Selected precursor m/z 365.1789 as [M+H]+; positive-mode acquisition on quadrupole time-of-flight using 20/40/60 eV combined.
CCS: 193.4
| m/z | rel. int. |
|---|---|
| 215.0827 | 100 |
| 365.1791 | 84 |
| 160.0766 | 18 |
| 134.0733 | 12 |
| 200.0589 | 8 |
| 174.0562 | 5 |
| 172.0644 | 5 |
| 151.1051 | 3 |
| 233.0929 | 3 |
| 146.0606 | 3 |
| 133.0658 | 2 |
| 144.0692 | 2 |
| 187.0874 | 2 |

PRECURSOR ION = C18H23F2N4O2+
FORMULA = C18H22F2N4O2
SMILES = COc1cccc(-c2nc(C(=O)NC3CCN(CC(F)F)C3)c(C)[nH]2)c1
